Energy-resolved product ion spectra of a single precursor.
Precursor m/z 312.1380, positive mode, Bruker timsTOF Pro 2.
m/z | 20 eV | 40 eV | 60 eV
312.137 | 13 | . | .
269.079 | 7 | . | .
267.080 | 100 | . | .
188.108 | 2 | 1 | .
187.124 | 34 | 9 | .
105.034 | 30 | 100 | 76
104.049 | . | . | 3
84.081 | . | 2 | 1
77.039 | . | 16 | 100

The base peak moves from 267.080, C12H15N2O3S+, at the lowest energy to 77.039, C6H5+, at the highest.
1. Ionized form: [M+H]+
2. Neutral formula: C14H21N3O3S
3. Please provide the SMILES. CN(C)S(=O)(=O)NC1CCCN(C(=O)c2ccccc2)C1
